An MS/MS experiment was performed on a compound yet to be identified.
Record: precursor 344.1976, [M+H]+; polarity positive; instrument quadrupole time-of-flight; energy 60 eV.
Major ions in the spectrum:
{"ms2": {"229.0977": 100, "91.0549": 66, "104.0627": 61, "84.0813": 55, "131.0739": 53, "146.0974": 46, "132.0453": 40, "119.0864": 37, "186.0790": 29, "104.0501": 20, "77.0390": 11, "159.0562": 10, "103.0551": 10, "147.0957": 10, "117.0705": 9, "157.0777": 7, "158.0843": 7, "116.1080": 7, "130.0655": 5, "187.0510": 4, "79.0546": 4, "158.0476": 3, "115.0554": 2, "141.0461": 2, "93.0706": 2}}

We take [M+H]+, so the intact neutral weighs 344.1976 - 1.0073 = 343.1903 Da.
Accurate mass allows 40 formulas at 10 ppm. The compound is C19H25N3O3 (+2.1 ppm, 9 rings plus double bonds).
Assign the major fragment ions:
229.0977 C13H13N2O2+, loss of C6H13NO
186.0790 C11H10N2O+, loss of C8H16NO2
119.0864 C9H11+, loss of C10H15N3O3
104.0627 C8H8+, loss of C11H18N3O3
104.0501 C7H6N+, loss of C12H20N2O3
91.0549 C7H7+, loss of C12H19N3O3; benzyl/tropylium
84.0813 C5H10N+, loss of C14H16N2O3; tetrahydropyridinium (piperidine type)
Everything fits COC1CCN(C(=O)c2nn(-c3ccc(C(C)C)cc3)cc2O)CC1, a C19H25N3O3 molecule.
